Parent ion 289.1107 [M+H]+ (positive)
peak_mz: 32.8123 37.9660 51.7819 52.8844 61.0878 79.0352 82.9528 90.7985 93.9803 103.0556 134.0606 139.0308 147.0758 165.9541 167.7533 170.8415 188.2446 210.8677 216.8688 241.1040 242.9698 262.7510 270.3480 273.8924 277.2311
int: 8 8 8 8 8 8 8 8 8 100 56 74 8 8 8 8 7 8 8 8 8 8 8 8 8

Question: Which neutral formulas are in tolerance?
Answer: C11H14F2N4O3 (+0.1 ppm), C16H17ClN2O (+1.7 ppm), C11H23ClFO3P (-8.0 ppm); 40 CHNOPSFCl formulas within 10 ppm
Question: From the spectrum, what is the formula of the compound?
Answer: C16H17ClN2O
Question: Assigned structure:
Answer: CC(NCc1cccc(C(N)=O)c1)c1ccc(Cl)cc1
Question: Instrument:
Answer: Bruker timsTOF Pro 2
Question: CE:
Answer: 60 eV
Question: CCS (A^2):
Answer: 231.8
